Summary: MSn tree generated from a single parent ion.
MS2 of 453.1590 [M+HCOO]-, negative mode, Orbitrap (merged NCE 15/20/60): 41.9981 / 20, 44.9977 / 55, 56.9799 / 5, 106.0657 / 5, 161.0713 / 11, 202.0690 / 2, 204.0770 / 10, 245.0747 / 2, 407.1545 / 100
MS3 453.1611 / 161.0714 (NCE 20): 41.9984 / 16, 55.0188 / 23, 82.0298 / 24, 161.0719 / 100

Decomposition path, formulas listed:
C23H25N4O4S-, minus C14H16N2O3S gives C9H9N2O-
1. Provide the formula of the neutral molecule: C22H24N4O2S
2. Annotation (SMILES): CC(C)c1ccc(-c2nc(C(=O)NCCC(=O)NCc3cccnc3)cs2)cc1
